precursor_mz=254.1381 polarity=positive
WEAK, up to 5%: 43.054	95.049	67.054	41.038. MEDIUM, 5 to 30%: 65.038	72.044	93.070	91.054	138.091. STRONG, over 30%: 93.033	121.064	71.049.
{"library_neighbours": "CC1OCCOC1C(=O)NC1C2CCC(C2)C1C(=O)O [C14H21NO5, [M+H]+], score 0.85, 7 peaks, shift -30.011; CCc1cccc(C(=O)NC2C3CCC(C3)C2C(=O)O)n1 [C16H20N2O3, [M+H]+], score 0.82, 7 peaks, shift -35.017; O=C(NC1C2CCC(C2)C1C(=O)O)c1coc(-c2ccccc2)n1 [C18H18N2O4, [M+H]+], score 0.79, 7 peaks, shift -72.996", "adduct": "[M+H]+", "neutral_mass": "253.1314", "candidate_formulas": "C11H21F2NOS (-1.5 ppm), C13H19NO4 (-2.3 ppm), C14H20FNS (+3.1 ppm); 5 CHNOPSFCl formulas within 5 ppm", "formula": "C13H19NO4", "fragments": "138.091 C8H12NO+; 121.064 C8H9O+; 93.070 C7H9+; 93.033 C6H5O+; 91.054 C7H7+; 72.044 C3H6NO+; 71.049 C4H7O+; 65.038 C5H5+", "rdbe": "5", "smiles": "C1CC2CC1C(C(=O)O)C2NC(=O)C1CCCO1", "instrument": "Orbitrap ID-X", "collision_energy": "NCE 60%"}
